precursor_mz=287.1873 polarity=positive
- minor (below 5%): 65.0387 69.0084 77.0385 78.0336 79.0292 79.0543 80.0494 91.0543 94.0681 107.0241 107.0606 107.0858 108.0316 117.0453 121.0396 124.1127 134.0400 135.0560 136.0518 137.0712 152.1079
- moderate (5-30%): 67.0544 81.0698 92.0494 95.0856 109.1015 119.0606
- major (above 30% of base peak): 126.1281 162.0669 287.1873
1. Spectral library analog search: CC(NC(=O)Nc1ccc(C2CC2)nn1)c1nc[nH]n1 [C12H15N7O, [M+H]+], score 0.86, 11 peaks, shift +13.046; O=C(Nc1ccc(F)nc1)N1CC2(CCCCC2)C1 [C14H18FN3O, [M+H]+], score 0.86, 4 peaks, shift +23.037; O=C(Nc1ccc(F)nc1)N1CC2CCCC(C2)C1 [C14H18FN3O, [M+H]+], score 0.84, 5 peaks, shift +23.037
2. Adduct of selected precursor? [M+H]+
3. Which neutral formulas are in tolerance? C8H24ClFN8 (+1.3 ppm), C13H23FN4O2 (-1.7 ppm), C16H22N4O (+2.3 ppm), C16H30S2 (+4.0 ppm); 11 CHNOPSFCl formulas within 10 ppm
4. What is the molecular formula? C16H22N4O
5. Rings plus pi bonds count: 8
6. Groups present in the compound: urea
7. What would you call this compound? N-(6-cyclopropylpyridazin-3-yl)-2-azaspiro[3.5]nonane-2-carboxamide
8. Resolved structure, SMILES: O=C(Nc1ccc(C2CC2)nn1)N1CC2(CCCCC2)C1
9. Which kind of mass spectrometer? Bruker timsTOF Pro 2
10. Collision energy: 20/40/60 eV combined
11. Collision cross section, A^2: 176.0
